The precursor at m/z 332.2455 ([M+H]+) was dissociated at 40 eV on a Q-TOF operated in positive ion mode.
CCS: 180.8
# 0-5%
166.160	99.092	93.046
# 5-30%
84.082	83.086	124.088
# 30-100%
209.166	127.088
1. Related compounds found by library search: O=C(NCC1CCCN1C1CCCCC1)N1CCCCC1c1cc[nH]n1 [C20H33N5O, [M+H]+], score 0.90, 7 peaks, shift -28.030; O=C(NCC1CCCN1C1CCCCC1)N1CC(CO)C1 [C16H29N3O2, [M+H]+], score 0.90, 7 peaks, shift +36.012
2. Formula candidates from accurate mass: C15H30FN5O2 (-0.4 ppm), C16H34N3O2P (-1.9 ppm), C17H34ClN3O (-2.5 ppm), C18H29N5O (+3.1 ppm), C17H33NO5 (+7.1 ppm); 8 CHNOPSFCl formulas within 10 ppm
3. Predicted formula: C18H29N5O
4. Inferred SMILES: CN(Cc1cnccn1)C(=O)NCC1CCCN1C1CCCCC1
5. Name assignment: 3-[(1-cyclohexylpyrrolidin-2-yl)methyl]-1-methyl-1-[(pyrazin-2-yl)methyl]urea
